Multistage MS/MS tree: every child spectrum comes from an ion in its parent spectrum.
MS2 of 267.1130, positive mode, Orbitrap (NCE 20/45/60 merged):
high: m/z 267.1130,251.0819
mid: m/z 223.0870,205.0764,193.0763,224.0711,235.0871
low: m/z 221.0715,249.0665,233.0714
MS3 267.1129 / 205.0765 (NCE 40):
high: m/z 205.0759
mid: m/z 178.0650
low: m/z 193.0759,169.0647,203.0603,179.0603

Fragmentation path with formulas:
C16H15N2O2+, minus C2H6O2 gives C14H9N2+
Q: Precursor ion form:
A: [M+H]+
Q: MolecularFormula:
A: C16H14N2O2
Q: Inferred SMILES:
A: c1(C(C#N)=Cc2ccc(OC)c(OC)c2)cccnc1
